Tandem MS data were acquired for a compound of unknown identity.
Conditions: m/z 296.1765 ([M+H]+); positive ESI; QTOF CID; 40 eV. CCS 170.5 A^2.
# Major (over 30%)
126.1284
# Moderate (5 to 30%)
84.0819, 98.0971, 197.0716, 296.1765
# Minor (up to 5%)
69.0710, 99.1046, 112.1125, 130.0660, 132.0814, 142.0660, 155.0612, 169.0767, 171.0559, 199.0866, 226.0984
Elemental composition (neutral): C18H21N3O
Compound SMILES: CC1CCN(CCn2cc(C#N)c(=O)c3ccccc32)CC1
